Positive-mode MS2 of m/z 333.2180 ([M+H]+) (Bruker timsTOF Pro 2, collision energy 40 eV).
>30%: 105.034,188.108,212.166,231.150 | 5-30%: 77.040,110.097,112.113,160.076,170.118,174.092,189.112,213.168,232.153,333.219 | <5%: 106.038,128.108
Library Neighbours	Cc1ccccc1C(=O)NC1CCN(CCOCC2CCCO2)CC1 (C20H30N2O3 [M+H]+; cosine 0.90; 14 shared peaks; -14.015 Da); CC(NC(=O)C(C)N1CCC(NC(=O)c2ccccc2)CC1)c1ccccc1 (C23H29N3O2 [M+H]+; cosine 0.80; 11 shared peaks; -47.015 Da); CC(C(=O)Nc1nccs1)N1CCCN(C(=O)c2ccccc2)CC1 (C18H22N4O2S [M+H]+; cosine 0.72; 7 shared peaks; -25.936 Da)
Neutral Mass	332.2100
Candidate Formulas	C19H28N2O3 (+2.2 ppm), C18H33ClO3 (-3.3 ppm), C9H26F2N8O3 (+3.4 ppm), C17H25FN6 (-5.3 ppm), C16H29F5O (-9.4 ppm); 19 CHNOPSFCl formulas within 10 ppm
Formula	C19H28N2O3
Smiles	C(CN1CCC(NC(=O)c2ccccc2)CC1)OCC1CCCO1
